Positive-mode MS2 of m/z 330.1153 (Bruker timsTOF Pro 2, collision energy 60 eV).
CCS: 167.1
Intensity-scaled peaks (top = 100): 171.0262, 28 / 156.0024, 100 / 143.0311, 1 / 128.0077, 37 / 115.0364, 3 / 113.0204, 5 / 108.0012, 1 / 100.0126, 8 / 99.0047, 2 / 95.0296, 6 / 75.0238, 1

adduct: [M+H]+
formula: C15H17F2NO5
smiles: COCC1(C(=O)O)CCN(C(=O)c2c(F)ccc(F)c2OC)C1
name: 1-(3,6-difluoro-2-methoxybenzoyl)-3-(methoxymethyl)pyrrolidine-3-carboxylic acid
